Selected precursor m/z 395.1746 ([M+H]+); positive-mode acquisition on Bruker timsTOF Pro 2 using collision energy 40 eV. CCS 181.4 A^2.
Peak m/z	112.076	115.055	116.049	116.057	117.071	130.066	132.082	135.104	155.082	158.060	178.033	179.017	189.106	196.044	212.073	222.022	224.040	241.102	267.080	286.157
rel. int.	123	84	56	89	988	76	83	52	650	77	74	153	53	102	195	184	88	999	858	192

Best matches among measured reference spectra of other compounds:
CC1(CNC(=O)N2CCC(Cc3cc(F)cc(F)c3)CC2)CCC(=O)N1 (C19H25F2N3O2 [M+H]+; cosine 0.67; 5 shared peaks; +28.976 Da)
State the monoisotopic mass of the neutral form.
394.1675
Possible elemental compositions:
C18H26N4O4S (-0.4 ppm), C19H32Cl2O4 (-1.1 ppm), C12H28F2N4O6S (-6.2 ppm), C14H26N4O9 (-6.7 ppm); 110 CHNOPSFCl formulas within 10 ppm
Formula:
C18H26N4O4S
Parent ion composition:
C18H27N4O4S+
Tentative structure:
CN(C)S(=O)(=O)c1cccc2c1CCN(C(=O)NCC1(C)CCC(=O)N1)C2
